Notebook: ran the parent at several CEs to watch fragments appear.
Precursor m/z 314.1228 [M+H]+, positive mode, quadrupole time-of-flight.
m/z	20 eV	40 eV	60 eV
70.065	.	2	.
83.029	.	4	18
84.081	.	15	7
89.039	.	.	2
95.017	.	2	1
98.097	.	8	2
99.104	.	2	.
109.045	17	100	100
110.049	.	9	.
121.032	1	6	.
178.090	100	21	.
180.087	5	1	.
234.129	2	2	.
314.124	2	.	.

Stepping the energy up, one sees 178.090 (C7H16NO2S+) lose its lead to 109.045 (C7H6F+).
Question: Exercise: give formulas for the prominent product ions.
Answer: 178.090 C7H16NO2S+, 109.045 C7H6F+, 84.081 C5H10N+
Question: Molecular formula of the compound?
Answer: C15H20FNO3S
Question: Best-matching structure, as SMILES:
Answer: CC(CS(C)(=O)=O)N(C(=O)Cc1cccc(F)c1)C1CC1
